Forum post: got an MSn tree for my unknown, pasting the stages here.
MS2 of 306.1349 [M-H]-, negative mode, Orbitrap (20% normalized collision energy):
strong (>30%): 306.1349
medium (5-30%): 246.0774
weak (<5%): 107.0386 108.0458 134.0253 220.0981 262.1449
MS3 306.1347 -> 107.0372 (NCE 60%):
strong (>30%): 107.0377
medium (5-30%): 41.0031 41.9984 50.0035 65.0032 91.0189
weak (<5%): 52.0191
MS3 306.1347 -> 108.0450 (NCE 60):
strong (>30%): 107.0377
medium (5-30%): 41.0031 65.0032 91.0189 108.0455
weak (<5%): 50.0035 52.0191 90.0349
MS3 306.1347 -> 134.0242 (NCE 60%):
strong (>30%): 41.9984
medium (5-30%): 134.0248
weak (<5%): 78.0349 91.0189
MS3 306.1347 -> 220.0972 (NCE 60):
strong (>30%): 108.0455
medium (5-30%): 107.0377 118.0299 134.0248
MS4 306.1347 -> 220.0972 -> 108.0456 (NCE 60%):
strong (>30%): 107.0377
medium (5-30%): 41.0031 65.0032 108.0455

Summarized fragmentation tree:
C16H20NO5- -(C10H15O4)-> C6H5NO-
C16H20NO5- -(C10H14O4)-> C6H6NO-
C16H20NO5- -(C9H16O3)-> C7H4NO2-
C16H20NO5- -(C4H6O2)-> C12H14NO3- -(C6H8O2)-> C6H6NO-
Formula	C16H21NO5
Name	rac-(2R,3R,5R)-3-methyl-5-[(2-propoxyphenyl)carbamoyl]oxolane-2-carboxylic acid
Smiles	CCCOc1ccccc1NC(=O)C1CC(C)C(C(=O)O)O1
